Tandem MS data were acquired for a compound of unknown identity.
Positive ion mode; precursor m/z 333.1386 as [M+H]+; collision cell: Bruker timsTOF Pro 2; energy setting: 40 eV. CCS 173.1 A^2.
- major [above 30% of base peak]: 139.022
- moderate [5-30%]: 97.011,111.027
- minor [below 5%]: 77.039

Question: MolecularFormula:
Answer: C16H20N4O2S
Question: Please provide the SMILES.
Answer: N1(C(=O)c2sccc2CC)CCN(c2nccc(OC)n2)CC1
